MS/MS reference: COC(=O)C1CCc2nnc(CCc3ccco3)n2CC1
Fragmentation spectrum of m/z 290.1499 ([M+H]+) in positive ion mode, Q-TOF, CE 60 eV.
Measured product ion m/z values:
TALL: [122.0719 [C6H8N3+]]
MEDIUM: [81.0342 [C5H5O+] 82.0533 92.0498 97.0638 [C6H9O+] 121.0646 134.0716 [C7H8N3+] 136.0873 [C7H10N3+] 148.0877 [C8H10N3+] 150.1032 [C8H12N3+]]
SHORT: [77.0394 [C6H5+] 80.0506 81.0456 95.0497 [C6H7O+] 96.0556 [C4H6N3+] 107.0607 [C6H7N2+]]
Collision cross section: 165.2
